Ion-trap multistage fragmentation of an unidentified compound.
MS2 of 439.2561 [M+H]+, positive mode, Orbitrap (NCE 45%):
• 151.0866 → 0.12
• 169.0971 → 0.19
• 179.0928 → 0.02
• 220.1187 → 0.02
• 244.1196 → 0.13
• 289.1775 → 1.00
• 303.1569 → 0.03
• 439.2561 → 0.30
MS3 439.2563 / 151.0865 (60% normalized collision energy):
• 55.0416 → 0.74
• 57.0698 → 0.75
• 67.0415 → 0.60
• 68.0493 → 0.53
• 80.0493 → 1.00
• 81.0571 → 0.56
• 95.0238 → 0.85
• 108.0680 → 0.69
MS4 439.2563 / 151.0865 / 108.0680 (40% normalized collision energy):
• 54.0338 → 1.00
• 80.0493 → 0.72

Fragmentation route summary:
C22H31N8O2+, minus C14H20N6O gives C8H11N2O+, minus C2H3O gives C6H8N2+
FORMULA: C22H30N8O2
SMILES: COCCn1cnc2c(N3CC4CN(C(=O)c5cc(C(C)(C)C)[nH]n5)CC4C3)ncnc21
